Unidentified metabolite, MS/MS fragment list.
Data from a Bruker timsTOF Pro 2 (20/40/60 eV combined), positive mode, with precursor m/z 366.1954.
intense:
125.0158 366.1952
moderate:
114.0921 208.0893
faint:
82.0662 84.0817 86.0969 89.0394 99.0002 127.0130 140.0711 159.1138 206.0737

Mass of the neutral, [M+H]+ basis: 366.1954 - 1.0073 = 365.1881 Da
44 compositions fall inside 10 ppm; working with C19H28ClN3O2 (+3.1 ppm; RDBE 7).
Fragment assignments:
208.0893 C12H15ClN+, loss of C7H14N2O2
125.0158 C7H6Cl+, loss of C12H23N3O2; chlorobenzyl
114.0921 C6H12NO+, loss of C13H17ClN2O
89.0394 C7H5+, loss of C12H24ClN3O2
84.0817 C5H10N+, loss of C14H19ClN2O2; tetrahydropyridinium (piperidine type)
The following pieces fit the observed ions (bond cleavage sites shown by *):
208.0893 *C1CCN(Cc2ccc(Cl)cc2)CC1
125.0158 *Cc1ccc(Cl)cc1
114.0921 *C1CN(CC)CCO1
89.0394 *Cc1ccc(*)cc1
These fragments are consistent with N-{1-[(4-chlorophenyl)methyl]piperidin-4-yl}-4-ethylmorpholine-2-carboxamide, C19H28ClN3O2 (CCN1CCOC(C(=O)NC2CCN(Cc3ccc(Cl)cc3)CC2)C1).
